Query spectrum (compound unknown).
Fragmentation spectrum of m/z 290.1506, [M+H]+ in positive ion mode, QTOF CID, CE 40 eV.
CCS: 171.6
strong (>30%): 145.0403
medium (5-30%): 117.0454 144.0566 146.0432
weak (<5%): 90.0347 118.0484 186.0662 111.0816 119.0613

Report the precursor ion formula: C15H20N3O3+. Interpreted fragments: 145.0403 C8H5N2O+, 144.0566 C8H6N3+, 117.0454 C7H5N2+, 90.0347 C6H4N+. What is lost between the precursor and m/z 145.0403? C7H15NO2. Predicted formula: C15H19N3O3. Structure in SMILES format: O=C(NC(CO)CC1CCCO1)c1cc2cccnc2[nH]1. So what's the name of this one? N-[1-hydroxy-3-(oxolan-2-yl)propan-2-yl]-1H-pyrrolo[2,3-b]pyridine-2-carboxamide.
